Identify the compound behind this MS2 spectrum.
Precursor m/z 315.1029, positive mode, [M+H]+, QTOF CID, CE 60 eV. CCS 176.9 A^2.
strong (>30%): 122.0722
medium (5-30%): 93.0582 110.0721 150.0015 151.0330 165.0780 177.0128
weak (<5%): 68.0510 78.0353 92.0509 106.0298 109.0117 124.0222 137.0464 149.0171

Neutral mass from [M+H]+: 315.1029 - 1.0073 = 314.0956 Da.
Elemental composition C14H14N6OS (+2.0 ppm, RDBE 11), picked from 62 formulas within 10 ppm.
Explaining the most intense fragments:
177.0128 C8H5N2OS+, loss of C6H10N4
165.0780 C7H9N4O+, loss of C7H6N2S
151.0330 C7H7N2S+, loss of C7H8N4O
122.0722 C6H8N3+, loss of C8H7N3OS
110.0721 C5H8N3+, loss of C9H7N3OS
Likely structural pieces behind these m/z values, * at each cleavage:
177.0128 *C(=O)Nc1nc2ccccc2s1
165.0780 *C(=O)NCc1nnc2n1CCC2
151.0330 *Nc1nc2ccccc2s1
122.0722 *Cc1nnc2n1CCC2
Candidate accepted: O=C(NCc1nnc2n1CCC2)Nc1nc2ccccc2s1, C14H14N6OS.
